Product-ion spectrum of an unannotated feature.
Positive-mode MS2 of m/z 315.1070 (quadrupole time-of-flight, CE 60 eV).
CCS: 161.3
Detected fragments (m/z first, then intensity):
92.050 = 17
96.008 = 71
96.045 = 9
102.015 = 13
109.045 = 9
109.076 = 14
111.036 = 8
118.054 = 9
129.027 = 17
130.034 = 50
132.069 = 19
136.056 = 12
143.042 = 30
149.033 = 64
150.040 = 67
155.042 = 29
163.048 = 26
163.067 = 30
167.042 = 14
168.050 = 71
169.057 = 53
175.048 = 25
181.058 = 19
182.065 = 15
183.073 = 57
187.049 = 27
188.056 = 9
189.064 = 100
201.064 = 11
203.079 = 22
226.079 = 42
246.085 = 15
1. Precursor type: [M+H]+
2. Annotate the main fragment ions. 189.064 C8H8F3N2+; 169.057 C8H7F2N2+; 150.040 C5H5F3N2+; 149.033 C5H4F3N2+; 96.008 C4H2NO2+
3. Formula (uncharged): C13H13F3N4O2
4. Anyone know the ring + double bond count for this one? 8
5. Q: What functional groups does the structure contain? amide, imidazole, trifluoromethyl
6. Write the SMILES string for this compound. O=C(NCC1CCc2nc(C(F)(F)F)cn2C1)c1ccon1
